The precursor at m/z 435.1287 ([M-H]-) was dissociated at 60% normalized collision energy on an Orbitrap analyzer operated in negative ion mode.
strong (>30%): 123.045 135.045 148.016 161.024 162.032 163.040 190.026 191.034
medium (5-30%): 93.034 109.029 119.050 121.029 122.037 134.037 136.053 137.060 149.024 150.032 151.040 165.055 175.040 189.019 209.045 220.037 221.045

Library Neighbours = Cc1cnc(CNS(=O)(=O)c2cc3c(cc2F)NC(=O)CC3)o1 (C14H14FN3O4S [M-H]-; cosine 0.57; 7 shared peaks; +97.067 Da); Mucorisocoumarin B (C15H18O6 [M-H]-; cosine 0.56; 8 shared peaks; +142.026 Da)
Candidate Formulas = C17H23ClF6N2O2 (+1.7 ppm), C21H24O10 (-2.2 ppm), C12H24Cl2F6N6 (+3.7 ppm); 132 CHNOPSFCl formulas within 5 ppm
Formula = C21H24O10
Fragments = 163.040 C9H7O3-, 162.032 C9H6O3-, 135.045 C8H7O2-
Np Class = Shikimates and Phenylpropanoids; Flavonoids
Groups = ketone; phenol; alcohol; benzene ring
Smiles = c1cc(O)ccc1CC(O)C(=O)c1ccc(O)c(C2OC(CO)C(O)C(O)C2O)c1O
Name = Coatlin A
Main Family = Fabaceae
